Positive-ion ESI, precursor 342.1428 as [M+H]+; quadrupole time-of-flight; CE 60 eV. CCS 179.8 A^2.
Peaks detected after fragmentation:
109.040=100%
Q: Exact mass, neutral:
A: 341.1351
Q: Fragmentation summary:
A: 109.040 C5H5N2O+
Q: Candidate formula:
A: C16H18F3N3O2
Q: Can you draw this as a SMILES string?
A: CCC(C)n1nc(C(=O)Nc2ccc(F)cc2OC(F)F)cc1C
